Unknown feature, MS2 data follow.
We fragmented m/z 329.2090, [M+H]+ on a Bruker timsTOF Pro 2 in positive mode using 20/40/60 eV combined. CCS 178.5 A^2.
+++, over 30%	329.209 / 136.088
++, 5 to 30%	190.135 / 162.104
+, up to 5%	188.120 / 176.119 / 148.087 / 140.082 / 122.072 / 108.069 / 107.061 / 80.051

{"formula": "C17H24N6O", "groups": "alcohol, aniline nitrogen, piperidine, pyrimidine", "name": "(4-{[1-(6-ethylpyrimidin-4-yl)piperidin-4-yl]amino}-6-methylpyrimidin-2-yl)methanol", "smiles": "CCc1cc(N2CCC(Nc3cc(C)nc(CO)n3)CC2)ncn1"}
